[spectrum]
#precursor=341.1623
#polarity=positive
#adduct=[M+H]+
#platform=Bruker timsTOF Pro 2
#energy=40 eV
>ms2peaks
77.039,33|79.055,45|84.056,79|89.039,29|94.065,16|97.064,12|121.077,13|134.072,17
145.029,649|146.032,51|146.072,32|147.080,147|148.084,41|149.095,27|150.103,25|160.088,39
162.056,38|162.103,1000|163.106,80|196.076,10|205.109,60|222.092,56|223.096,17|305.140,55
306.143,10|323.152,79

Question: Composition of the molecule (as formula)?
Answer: C18H20N4O3
Question: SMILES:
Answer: Cn1cnnc1C1CC(O)C(CNC(=O)c2cc3ccccc3o2)C1
